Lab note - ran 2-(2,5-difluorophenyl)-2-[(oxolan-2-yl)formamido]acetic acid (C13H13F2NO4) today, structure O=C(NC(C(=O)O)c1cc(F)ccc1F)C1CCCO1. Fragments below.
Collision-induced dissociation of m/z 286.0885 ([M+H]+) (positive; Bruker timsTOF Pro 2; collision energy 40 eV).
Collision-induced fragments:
171.025 (7) [C8H5F2O2+] 151.018 (5) 143.031 (34) [C7H5F2O+] 142.047 (99) [C7H6F2N+] 115.036 (32) [C6H5F2+] 95.030 (3) [C6H4F+] 71.050 (100) [C4H7O+]
CCS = 160.1
